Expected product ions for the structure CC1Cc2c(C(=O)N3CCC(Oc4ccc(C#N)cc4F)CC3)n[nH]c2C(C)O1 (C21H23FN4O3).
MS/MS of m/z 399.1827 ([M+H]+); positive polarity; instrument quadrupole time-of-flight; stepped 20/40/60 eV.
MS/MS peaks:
135.056	54
179.083	100
197.093	3
221.109	6	C12H14FN2O+
262.155	4	C14H20N3O2+
399.183	78	C21H24FN4O3+
Ion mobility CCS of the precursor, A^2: 203.3
